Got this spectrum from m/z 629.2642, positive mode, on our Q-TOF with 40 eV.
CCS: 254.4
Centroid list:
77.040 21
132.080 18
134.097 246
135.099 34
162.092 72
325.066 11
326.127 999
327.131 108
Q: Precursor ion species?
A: [2M+Na]+
Q: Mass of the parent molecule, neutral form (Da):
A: 303.1372
Q: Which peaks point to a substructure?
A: 77.040 = phenyl
Q: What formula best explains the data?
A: C19H17N3O
Q: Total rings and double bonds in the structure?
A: 13
Q: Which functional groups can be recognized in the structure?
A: aniline nitrogen; nitrile; benzene ring; pyridine
Q: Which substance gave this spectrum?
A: 1-{2-[methyl(phenyl)amino]ethyl}-4-oxo-1,4-dihydroquinoline-3-carbonitrile
Q: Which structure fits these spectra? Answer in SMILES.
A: C(#N)c1cn(CCN(C)c2ccccc2)c2ccccc2c1=O
